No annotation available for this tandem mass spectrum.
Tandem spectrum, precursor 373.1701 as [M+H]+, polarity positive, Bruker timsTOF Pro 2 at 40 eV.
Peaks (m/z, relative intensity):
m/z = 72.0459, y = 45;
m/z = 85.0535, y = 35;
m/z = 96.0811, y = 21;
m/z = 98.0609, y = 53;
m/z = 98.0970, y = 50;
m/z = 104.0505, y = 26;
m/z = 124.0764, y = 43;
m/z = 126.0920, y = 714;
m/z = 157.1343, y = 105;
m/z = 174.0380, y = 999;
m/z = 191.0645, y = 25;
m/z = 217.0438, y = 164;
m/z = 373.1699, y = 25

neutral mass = 372.1620
precursor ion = C19H25N4O2S+
fragments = 217.0438 C11H9N2OS+; 174.0380 C10H8NS+; 126.0920 C7H12NO+
formula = C19H24N4O2S
rdbe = 10
groups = tertiary amine, urea, benzene ring, piperidine, morpholine, thiazole
smiles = CN(C(=O)NCc1csc(-c2ccccc2)n1)C1CCN2CCOC1C2
name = 1-methyl-1-{4-oxa-1-azabicyclo[3.3.1]nonan-6-yl}-3-[(2-phenyl-1,3-thiazol-4-yl)methyl]urea
